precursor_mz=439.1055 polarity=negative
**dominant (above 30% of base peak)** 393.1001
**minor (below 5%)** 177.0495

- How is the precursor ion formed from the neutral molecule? [M+HCOO]-
- Formulas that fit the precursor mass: C18H17F3N4OS (-0.6 ppm), C12H25ClF2N4O2S2 (-0.6 ppm), C11H17F2N8O4P (-1.4 ppm); 90 CHNOPSFCl formulas within 5 ppm
- Formula: C18H17F3N4OS
- Structure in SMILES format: Cc1nn(CCNC(=O)c2ccc(C(F)(F)F)nc2)c(C)c1-c1ccsc1
- Instrument: Orbitrap ID-X
- CE: NCE 15
